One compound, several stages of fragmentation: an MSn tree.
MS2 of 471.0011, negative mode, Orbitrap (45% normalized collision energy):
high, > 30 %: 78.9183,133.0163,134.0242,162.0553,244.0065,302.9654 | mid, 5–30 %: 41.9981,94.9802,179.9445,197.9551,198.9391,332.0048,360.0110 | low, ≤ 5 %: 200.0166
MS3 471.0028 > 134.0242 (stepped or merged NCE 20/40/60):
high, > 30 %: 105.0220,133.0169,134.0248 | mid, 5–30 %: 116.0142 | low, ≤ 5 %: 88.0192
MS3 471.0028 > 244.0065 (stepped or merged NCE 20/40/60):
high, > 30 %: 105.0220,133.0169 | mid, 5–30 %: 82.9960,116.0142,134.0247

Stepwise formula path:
C21H16BrN2O4S- -(C9H10BrNO)-> C12H6NO3S-
{"adduct": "[M-H]-", "formula": "C21H17BrN2O4S", "smiles": "CCOc1cc(C=NNC(=O)c2ccc(Br)cc2)ccc1OC(=O)c1cccs1"}
